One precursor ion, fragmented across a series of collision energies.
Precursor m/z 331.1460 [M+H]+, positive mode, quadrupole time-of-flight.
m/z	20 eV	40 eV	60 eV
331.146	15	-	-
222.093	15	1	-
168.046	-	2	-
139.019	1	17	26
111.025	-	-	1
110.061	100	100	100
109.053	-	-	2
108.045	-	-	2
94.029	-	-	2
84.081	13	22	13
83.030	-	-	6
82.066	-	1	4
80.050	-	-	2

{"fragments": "222.093 C12H13FNO2+, 139.019 C7H4FO2+, 110.061 C6H8NO+, 84.081 C5H10N+", "formula": "C18H19FN2O3", "smiles": "Cc1cnccc1OC1CCN(C(=O)c2c(O)cccc2F)CC1"}
